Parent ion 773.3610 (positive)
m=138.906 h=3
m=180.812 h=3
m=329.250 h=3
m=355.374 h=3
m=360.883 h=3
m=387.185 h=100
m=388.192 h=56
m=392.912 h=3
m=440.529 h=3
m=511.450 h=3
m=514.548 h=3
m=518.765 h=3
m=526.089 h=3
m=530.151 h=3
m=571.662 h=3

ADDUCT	[2M+H]+
FORMULA	C20H26N4O2S
FRAGMENTS	387.185 C20H27N4O2S+
INSTRUMENT	Bruker timsTOF Pro 2
COLLISION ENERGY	20 eV
CCS	269.5
